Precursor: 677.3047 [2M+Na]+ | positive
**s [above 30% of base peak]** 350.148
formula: C18H21N3O3
fragments: 350.148 C18H21N3NaO3+
smiles: c1ccc(NC(=O)N2CCC(O)C2)c(=O)n1Cc1ccc(C)cc1
instrument: Bruker timsTOF Pro 2
collision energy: 20 eV
ccs: 242.3
